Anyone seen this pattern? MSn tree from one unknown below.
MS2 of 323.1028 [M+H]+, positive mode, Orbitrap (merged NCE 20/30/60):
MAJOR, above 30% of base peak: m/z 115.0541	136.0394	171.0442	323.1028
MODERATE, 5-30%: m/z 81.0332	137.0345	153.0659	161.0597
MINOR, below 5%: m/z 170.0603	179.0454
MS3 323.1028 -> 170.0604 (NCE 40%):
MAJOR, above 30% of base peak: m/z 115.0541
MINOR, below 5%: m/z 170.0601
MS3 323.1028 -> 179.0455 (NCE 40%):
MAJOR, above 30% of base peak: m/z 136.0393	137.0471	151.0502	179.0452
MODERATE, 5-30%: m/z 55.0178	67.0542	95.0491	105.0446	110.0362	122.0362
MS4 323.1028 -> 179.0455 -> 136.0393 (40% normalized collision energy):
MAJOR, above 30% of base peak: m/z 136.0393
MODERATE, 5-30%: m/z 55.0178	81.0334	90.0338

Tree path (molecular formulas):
C18H15N2O4+ -(C7H7NO3)-> C11H8NO+
C18H15N2O4+ -(C10H8O)-> C8H7N2O3+ -(CHNO)-> C7H6NO2+
Q: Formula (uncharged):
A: C18H14N2O4
Q: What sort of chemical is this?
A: Naphthalenes / Naphthalenecarboxylic acids and derivatives
Q: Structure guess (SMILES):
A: O=C(NN=Cc1ccc(O)c(O)c1)c1cc2ccccc2cc1O
Q: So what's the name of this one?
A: Dynasore
